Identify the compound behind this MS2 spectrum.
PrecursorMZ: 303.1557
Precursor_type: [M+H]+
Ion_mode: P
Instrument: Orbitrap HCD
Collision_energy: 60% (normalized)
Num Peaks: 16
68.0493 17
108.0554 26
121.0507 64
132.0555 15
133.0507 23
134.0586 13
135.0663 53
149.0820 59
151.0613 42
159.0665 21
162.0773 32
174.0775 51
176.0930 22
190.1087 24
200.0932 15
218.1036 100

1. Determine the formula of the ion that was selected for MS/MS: C14H19N6O2+
2. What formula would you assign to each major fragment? 218.1036 C10H12N5O+, 190.1087 C9H12N5+, 176.0930 C8H10N5+, 174.0775 C8H8N5+, 162.0773 C7H8N5+, 135.0663 C6H7N4+, 133.0507 C6H5N4+, 121.0507 C5H5N4+
3. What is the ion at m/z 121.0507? C5H5N4+
4. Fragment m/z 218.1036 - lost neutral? C4H7NO
5. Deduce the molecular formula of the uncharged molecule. C14H18N6O2
6. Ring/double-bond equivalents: 9
7. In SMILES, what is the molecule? Cc1nnc2c(N3CCOC(C(=O)NC4CC4)C3)nccn12
